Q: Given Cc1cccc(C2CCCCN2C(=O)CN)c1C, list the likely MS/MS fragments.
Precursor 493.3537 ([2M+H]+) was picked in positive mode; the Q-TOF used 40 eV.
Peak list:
247.180|100 (C15H23N2O+)
190.159|86 (C13H20N+)
173.134|47 (C13H17+)
141.102|8 (C7H13N2O+)
CCS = 221.0
